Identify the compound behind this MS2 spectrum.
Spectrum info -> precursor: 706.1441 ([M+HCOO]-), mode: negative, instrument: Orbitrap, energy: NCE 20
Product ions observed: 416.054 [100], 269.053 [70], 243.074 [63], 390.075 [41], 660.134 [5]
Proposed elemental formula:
C32H23ClF3N7O4
What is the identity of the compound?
EGFR-IN-8
SMILES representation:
O=C(Nc1cccc(-c2nc(-c3ccc(NC(=O)c4cccnc4)cc3Cl)no2)c1)Nc1ccc(NC(=O)C2CC2)c(C(F)(F)F)c1
